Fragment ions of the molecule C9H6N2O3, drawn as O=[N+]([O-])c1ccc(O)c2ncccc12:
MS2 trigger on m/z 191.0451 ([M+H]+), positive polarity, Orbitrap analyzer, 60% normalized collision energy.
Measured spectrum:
79.0415 3
90.0462 10
93.0571 5
117.0572 33
127.0416 20
145.0522 100
148.0394 6
177.0424 6
